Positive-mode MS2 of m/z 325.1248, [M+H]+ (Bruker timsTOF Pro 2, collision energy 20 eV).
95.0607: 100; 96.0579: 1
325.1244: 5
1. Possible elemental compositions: C13H17FN6OS (+2.1 ppm), C12H16N6O5 (-2.1 ppm), C20H17FO3 (+4.2 ppm), C14H22F2O4S (-9.8 ppm); 57 CHNOPSFCl formulas within 10 ppm
2. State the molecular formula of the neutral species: C13H17FN6OS
3. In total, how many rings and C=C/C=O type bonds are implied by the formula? 8
4. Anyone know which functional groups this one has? amide; tertiary amine; pyrrolidine; pyrazole
5. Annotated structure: Cn1cc(CN2CC(F)CC2CNC(=O)c2cnns2)cn1
